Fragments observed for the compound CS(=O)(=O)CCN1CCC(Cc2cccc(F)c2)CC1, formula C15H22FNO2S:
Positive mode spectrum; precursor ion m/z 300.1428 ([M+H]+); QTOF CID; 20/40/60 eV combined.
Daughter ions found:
- INTENSE (30-100%): 300.1437, 206.1343
- MODERATE (5-30%): 109.0451, 96.0811, 220.1495
- FAINT (0-5%): 192.1186, 135.0607, 70.0650, 69.0571, 82.0650, 147.0607, 163.0924
